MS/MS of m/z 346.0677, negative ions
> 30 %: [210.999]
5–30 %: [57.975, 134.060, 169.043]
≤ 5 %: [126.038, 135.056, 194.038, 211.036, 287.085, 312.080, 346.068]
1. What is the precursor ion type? [M-H]-
2. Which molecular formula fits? C16H17N3O2S2
3. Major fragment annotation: 210.999 C8H7N2OS2-, 169.043 C7H9N2OS-, 57.975 CNS-
4. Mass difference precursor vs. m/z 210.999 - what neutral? C8H9NO
5. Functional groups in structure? amide, benzene ring, thiophene
6. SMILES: Cc1ccccc1C(=O)NC(=S)Nc1sc(C)c(C)c1C(N)=O
7. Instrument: Orbitrap ID-X
8. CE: 20% (normalized)
